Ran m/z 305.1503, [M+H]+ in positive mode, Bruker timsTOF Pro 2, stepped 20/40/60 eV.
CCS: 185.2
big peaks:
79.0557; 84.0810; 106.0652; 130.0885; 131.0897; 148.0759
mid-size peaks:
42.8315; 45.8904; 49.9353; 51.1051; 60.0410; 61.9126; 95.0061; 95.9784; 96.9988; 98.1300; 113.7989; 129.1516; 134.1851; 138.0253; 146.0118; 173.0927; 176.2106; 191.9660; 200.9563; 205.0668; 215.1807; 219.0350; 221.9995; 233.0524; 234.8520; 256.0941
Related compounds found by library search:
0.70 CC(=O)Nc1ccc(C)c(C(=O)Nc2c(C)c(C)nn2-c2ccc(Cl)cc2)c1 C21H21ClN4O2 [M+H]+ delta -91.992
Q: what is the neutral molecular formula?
C16H20N2O4
Assign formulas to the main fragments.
148.0759 C9H10NO+; 106.0652 C7H8N+; 84.0810 C5H10N+
What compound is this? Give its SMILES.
CC(=O)Nc1ccc(CC(=O)N(C2CC2)C(C)C(=O)O)cc1
